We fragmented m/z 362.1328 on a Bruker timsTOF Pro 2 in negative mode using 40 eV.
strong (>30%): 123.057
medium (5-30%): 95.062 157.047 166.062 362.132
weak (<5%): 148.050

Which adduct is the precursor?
[M-H]-
What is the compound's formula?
C18H19F2N3O3
Structural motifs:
amide, benzene ring
2D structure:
Cc1n[nH]c(=O)c(C(=O)NC2CCCc3cc(OC(F)F)ccc32)c1C
